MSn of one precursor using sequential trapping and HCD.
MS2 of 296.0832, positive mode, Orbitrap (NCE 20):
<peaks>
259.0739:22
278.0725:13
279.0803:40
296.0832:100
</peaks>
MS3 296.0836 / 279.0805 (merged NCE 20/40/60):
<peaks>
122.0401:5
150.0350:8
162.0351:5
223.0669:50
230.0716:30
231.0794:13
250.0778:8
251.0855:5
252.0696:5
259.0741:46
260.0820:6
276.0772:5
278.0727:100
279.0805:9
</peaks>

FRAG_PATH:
C16H11FN3O2+, minus HO gives C16H10FN3O+
Q: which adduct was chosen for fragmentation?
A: [M+H]+
Q: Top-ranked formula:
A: C16H10FN3O2
Q: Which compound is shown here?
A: 5'-fluoroindirubinoxime
Q: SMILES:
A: O=Nc1c(-c2c(O)[nH]c3ccc(F)cc23)[nH]c2ccccc12
